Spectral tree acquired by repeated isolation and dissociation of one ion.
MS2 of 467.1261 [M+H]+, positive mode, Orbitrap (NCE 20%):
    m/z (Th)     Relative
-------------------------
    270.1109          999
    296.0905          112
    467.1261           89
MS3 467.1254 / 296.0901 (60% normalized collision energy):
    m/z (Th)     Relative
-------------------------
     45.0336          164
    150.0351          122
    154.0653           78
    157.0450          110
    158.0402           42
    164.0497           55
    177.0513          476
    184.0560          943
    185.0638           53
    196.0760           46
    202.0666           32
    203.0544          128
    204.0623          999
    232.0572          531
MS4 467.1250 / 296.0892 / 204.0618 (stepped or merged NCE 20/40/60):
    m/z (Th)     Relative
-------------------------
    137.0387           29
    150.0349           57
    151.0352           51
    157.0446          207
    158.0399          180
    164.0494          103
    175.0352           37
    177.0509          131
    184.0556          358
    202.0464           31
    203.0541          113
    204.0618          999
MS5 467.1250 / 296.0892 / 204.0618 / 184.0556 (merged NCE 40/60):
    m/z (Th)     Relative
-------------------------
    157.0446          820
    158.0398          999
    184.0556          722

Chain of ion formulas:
C22H22F3N2O4S+, minus C7H9NO2S gives C15H13F3NO2+, minus C3H5FO2 gives C12H8F2N+, minus FH gives C12H7FN+
{"formula": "C22H21F3N2O4S", "class": "Anilides", "name": "Esaxerenone", "smiles": "Cc1c(C(=O)Nc2ccc(S(C)(=O)=O)cc2)cn(CCO)c1-c1ccccc1C(F)(F)F"}
